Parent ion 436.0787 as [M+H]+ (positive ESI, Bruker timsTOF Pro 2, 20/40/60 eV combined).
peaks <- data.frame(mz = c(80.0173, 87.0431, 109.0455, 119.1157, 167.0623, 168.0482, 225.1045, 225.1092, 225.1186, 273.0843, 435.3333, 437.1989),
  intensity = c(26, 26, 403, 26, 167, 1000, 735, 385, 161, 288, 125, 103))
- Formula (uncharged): C21H19ClFNO4S
- Give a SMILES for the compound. c1(C(=O)N(Cc2ccccc2F)C2CCS(=O)(=O)C2)oc2ccc(Cl)cc2c1C
